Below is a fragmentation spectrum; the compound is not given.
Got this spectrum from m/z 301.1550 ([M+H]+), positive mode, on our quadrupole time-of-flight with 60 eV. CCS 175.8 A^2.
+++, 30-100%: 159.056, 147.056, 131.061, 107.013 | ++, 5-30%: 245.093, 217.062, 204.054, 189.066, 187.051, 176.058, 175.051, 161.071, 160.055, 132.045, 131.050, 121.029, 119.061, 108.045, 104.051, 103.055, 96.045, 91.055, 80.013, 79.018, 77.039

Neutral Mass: 300.1474
Diagnostic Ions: 77.039 = phenyl
Formula: C17H20N2O3
Rdbe: 9
Groups: benzene ring
Smiles: CC(C)Cn1nc(-c2ccc3c(c2)OCCCO3)ccc1=O
Name: 6-(3,4-dihydro-2H-1,5-benzodioxepin-7-yl)-2-(2-methylpropyl)-2,3-dihydropyridazin-3-one
